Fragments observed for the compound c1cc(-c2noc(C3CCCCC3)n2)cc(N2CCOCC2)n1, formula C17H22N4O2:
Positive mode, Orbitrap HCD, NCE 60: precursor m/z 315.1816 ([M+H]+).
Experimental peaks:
+++ [> 30 %]	162.066; 271.156 [C15H19N4O+]
++ [5–30 %]	83.085 [C6H11+]; 146.071 [C8H8N3+]; 161.082 [C8H9N4+]; 206.093; 315.183
